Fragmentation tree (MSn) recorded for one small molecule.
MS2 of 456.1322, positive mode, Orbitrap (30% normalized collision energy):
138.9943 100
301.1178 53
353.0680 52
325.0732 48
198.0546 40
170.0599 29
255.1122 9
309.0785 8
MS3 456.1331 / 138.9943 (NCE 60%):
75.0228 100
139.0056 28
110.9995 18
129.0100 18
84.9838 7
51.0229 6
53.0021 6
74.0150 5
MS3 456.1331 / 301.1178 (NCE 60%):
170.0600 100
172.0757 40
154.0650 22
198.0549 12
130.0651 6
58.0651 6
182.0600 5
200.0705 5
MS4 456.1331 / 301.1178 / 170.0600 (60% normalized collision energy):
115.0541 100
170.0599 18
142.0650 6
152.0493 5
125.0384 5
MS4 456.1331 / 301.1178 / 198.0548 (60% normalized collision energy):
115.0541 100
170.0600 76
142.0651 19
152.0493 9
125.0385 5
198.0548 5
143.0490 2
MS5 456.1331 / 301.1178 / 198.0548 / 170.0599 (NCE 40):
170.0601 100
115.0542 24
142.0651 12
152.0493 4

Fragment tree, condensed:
C23H23ClN3O5+, minus C16H19N3O4 gives C7H4ClO+
C23H23ClN3O5+, minus C7H6ClNO gives C16H17N2O4+, minus C5H9NO3 gives C11H8NO+
C23H23ClN3O5+, minus C7H6ClNO gives C16H17N2O4+, minus C4H9NO2 gives C12H8NO2+, minus CO gives C11H8NO+
Adduct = [M+H]+
Formula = C23H22ClN3O5
Smiles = CCC(NC(=O)C(Cc1cc(=O)[nH]c2ccccc12)NC(=O)c1ccc(Cl)cc1)C(=O)O
